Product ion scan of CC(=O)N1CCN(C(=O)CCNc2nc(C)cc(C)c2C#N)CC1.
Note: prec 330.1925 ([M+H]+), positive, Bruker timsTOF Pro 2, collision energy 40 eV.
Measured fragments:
87.092/147[C4H11N2+]  98.060/66[C5H8NO+]  122.024/243[C6H4NO2+]  129.103/204[C6H13N2O+]  141.103/299[C7H13N2O+]  148.087/704[C8H10N3+]  150.055/119[C8H8NO2+]  160.088/1000[C9H10N3+]
